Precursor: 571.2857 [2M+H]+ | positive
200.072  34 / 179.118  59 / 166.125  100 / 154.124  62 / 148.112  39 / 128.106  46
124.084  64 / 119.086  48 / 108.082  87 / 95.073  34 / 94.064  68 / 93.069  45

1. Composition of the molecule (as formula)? C14H23NO3S
2. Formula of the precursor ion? C28H47N2O6S2+
3. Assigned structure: O=S(=O)(CC1CCC1)N1CC2(CCCO2)C1C1CC1
4. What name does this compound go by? 2-cyclobutylmethanesulfonyl-1-cyclopropyl-5-oxa-2-azaspiro[3.4]octane
5. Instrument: Bruker timsTOF Pro 2
6. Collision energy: 60 eV
7. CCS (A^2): 227.9
